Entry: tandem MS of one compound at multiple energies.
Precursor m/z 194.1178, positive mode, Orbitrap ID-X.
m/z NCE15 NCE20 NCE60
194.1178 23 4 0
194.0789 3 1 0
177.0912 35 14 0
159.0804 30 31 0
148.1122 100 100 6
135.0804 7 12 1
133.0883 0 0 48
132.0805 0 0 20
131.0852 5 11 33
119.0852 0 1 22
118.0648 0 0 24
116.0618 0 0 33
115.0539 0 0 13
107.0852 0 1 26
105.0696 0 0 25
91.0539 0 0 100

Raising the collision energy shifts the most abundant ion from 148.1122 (C10H14N+) to 91.0539 (C7H7+).
adduct	[M+H]+
fragments	177.0912 C11H13O2+; 159.0804 C11H11O+; 148.1122 C10H14N+; 135.0804 C9H11O+; 133.0883 C9H11N+; 132.0805 C9H10N+; 131.0852 C10H11+; 119.0852 C9H11+
formula	C11H15NO2
smiles	Cc1ccc(CC(N)C(=O)O)cc1C
